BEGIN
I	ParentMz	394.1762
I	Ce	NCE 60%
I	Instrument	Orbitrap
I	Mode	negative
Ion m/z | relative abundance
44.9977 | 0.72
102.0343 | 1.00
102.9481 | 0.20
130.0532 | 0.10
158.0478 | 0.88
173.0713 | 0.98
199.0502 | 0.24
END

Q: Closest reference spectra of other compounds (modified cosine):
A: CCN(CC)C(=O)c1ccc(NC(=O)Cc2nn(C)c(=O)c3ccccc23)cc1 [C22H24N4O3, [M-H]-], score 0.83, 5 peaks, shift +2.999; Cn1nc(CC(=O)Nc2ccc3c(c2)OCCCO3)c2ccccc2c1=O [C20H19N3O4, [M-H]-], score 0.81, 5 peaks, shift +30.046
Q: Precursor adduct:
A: [M+HCOO]-
Q: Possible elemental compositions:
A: C13H27N5O4S (-1.1 ppm), C11H21F2N9O2 (-1.8 ppm), C21H23N3O2 (-2.9 ppm), C19H22F3N3 (+4.1 ppm); 19 CHNOPSFCl formulas within 5 ppm
Q: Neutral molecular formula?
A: C21H23N3O2
Q: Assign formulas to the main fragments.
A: 173.0713 C10H9N2O-; 158.0478 C9H6N2O-; 102.0343 C7H4N-
Q: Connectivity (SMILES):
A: CCCCc1ccc(NC(=O)Cc2nn(C)c(=O)c3ccccc23)cc1
